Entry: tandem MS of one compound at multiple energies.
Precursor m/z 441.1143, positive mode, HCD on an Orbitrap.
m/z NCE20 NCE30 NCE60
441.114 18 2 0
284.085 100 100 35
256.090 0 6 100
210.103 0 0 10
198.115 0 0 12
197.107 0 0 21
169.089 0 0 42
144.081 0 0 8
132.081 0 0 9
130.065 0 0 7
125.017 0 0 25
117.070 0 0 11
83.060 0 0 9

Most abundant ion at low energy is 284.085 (C15H14N3OS+); at high energy it is 256.090 (C14H14N3S+).
ADDUCT: [M+H]+
FRAGMENTS: 284.085 C15H14N3OS+, 256.090 C14H14N3S+, 210.103 C13H12N3+, 125.017 C5H5N2S+, 117.070 C9H9+
FORMULA: C22H21ClN4O2S
SMILES: COc1ccc(Cl)cc1NC(=O)CSc1nccc(N2CCc3ccccc3C2)n1
